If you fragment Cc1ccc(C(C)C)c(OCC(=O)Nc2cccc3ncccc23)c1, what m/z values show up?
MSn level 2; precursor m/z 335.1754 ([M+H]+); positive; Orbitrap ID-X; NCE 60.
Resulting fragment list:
143.073   7 | 144.068   4 | 145.076   5 | 157.076   9 | 161.082   4 | 185.071   100 | 187.098   4
